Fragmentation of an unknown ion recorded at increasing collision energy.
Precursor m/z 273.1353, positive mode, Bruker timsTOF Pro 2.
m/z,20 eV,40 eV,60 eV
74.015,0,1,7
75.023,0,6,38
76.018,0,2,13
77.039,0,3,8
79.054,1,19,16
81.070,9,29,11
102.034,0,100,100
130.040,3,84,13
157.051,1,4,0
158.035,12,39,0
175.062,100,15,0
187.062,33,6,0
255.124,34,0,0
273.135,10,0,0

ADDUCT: [M+H]+
FRAGMENTS: 255.124 C14H15N4O+; 187.062 C9H7N4O+; 175.062 C8H7N4O+; 158.035 C8H4N3O+; 130.040 C7H4N3+; 81.070 C6H9+; 79.054 C6H7+
FORMULA: C14H16N4O2
SMILES: O=C(NCC1CCCC1O)c1nnc2ccccc2n1
